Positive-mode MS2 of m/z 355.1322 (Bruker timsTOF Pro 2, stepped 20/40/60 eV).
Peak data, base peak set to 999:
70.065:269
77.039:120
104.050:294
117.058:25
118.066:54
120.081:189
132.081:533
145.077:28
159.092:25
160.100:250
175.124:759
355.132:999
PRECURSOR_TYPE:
[M+H]+
Which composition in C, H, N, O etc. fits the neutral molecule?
C19H19ClN4O
Compound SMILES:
N#Cc1ccc(NC(=O)CN2CCN(c3ccccc3)CC2)cc1Cl
